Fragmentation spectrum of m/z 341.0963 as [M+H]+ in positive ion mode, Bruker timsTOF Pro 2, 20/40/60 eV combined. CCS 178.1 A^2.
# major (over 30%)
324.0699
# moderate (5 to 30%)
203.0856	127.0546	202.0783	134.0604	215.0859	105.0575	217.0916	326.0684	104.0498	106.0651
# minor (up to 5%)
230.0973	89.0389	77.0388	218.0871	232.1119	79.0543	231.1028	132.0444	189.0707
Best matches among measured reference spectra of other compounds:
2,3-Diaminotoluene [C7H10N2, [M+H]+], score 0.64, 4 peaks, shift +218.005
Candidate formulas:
C10H20F3O7P (-2.5 ppm), C18H16N2O3S (+2.5 ppm), C10H15ClF2N6O3 (+8.2 ppm); 97 CHNOPSFCl formulas within 10 ppm
Based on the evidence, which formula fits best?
C18H16N2O3S
Which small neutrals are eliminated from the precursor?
H3N (ammonia) to 324.0699
Best-matching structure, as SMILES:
NC(=O)c1cccc(CNS(=O)(=O)c2cccc3ccccc23)c1
